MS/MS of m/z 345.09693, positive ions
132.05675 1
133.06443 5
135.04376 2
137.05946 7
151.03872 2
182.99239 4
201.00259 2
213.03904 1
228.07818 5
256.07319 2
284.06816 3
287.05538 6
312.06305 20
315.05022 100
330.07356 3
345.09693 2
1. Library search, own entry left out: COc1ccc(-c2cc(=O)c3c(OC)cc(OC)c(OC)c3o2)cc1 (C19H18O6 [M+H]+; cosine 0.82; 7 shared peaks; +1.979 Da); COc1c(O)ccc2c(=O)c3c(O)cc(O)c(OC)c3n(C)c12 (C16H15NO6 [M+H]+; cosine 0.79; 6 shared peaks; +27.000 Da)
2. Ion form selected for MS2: [M+H]+
3. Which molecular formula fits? C18H16O7
4. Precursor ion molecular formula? C18H17O7+
5. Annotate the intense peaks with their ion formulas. 330.07356 C17H14O7+, 315.05022 C16H11O7+, 312.06305 C17H12O6+, 287.05538 C15H11O6+, 284.06816 C16H12O5+
6. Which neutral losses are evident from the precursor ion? CH3 (a methyl radical) to 330.07356
7. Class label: Flavonoids / O-methylated flavonoids
8. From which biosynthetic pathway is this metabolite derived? Shikimates and Phenylpropanoids > Flavonoids
9. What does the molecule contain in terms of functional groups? phenol; methoxy; benzene ring
10. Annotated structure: COc1ccc(-c2cc(=O)c3c(O)c(OC)c(O)c(OC)c3o2)cc1
11. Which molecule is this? Nevadensin
12. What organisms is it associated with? Mentha x piperita, Limnophila geoffrayi and 28 more
13. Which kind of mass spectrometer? Orbitrap ID-X
14. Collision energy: NCE 45
